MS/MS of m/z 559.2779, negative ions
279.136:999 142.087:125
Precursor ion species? [2M-H]-
Which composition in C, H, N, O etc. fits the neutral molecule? C14H20N2O4
Elemental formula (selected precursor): C28H39N4O8-
Report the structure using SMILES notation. Cc1cc(CCC(=O)N2CCC(CC(=O)O)CC2)no1
Instrument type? Bruker timsTOF Pro 2
Collision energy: 40 eV
Collision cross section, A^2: 231.8
